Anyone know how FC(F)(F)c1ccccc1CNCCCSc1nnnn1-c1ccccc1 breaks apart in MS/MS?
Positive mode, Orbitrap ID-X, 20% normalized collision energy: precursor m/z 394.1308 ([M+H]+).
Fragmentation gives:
248.0715/100 C11H13F3NS+,89.0292/32 C3H7NS+,88.0214/14 C3H6NS+,394.1305/8 C18H19F3N5S+,228.0653/6 C11H12F2NS+,159.0417/6 C8H6F3+,200.0339/5,188.0681/3 C9H9F3N+,220.0404/3,174.0524/3 C8H7F3N+
